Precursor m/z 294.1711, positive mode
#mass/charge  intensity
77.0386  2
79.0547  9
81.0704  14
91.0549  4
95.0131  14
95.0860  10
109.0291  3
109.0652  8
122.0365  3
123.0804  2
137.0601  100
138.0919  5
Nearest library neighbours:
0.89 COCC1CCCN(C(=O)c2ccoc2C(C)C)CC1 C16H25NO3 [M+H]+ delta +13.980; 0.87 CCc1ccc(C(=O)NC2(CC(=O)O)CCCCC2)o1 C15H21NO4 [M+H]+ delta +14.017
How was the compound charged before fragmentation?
[M+H]+
Neutral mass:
293.1627
Formulas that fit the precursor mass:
C17H19N5 (-0.8 ppm), C16H23NO4 (+3.8 ppm), C16H24ClN3 (-7.0 ppm), C17H24FNS (+8.4 ppm); 15 CHNOPSFCl formulas within 10 ppm
MolecularFormula:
C16H23NO4
Putative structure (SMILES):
CC(C)c1occc1C(=O)N1CCC(CCC(=O)O)CC1
Instrument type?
Bruker timsTOF Pro 2
Collision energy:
40 eV
CCS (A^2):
172.1
